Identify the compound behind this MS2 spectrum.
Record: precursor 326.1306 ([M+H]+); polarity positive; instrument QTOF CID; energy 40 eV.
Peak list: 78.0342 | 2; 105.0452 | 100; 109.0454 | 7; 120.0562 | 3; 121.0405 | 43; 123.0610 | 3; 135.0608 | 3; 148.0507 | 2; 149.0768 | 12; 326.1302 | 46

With [M+H]+ as the ion type, we get M = 326.1306 - 1.0073 = 325.1233.
Of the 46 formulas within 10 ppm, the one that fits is C18H16FN3O2 (+2.1 ppm, RDBE 12).
Given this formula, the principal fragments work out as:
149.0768 C10H10F+, loss of C8H7N3O2
123.0610 C8H8F+, loss of C10H9N3O2
109.0454 C7H6F+, loss of C11H11N3O2; fluorobenzyl
105.0452 C6H5N2+, loss of C12H12FNO2
Best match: 3-{5-[4-(4-fluorophenyl)oxan-4-yl]-1,2,4-oxadiazol-3-yl}pyridine (C18H16FN3O2), SMILES Fc1ccc(C2(c3nc(-c4cccnc4)no3)CCOCC2)cc1
